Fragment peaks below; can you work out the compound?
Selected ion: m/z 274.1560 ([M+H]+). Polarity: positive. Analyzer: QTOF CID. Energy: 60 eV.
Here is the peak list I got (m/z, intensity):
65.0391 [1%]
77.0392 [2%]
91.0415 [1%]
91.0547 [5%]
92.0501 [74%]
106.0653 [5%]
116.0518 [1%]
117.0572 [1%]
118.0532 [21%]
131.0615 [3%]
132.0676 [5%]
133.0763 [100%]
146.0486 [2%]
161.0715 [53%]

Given [M+H]+, one obtains M = 274.1560 - 1.0073 = 273.1487 Da.
Q: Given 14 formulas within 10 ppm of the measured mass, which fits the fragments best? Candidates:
C8H19N9S +1.1 ppm, 79%
C15H19N3O2 +3.6 ppm, 100%
C8H16FN9O +9.3 ppm, 100%
Result: C15H19N3O2 (+3.6 ppm, RDBE 8). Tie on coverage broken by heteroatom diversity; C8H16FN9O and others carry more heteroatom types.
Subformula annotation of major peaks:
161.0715 C9H9N2O+, loss of C6H11NO
133.0763 C8H9N2+, loss of C7H11NO2
132.0676 C8H8N2+, loss of C7H12NO2
118.0532 C7H6N2+, loss of C8H14NO2
106.0653 C7H8N+, loss of C8H12N2O2
92.0501 C6H6N+, loss of C9H14N2O2
Pieces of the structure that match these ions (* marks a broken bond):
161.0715 *Cn1c(=O)n(C)c2ccccc21
Structure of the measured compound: N-cyclopentyl-2-(3-methyl-2-oxo-2,3-dihydro-1H-1,3-benzodiazol-1-yl)acetamide, C15H19N3O2, Cn1c(=O)n(CC(=O)NC2CCCC2)c2ccccc21.
